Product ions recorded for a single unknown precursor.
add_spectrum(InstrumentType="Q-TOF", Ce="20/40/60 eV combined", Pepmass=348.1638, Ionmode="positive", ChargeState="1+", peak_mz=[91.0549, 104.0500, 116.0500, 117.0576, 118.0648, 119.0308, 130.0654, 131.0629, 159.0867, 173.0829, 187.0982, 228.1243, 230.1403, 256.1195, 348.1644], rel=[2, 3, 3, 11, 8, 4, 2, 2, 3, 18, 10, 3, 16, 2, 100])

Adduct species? [M+H]+
Label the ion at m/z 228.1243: C12H14N5+
Proposed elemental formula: C17H19F2N5O
Total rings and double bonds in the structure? 10
SMILES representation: O=C(C1CC1C(F)F)N1CCN(c2cc(-c3cccnc3)n[nH]2)CC1
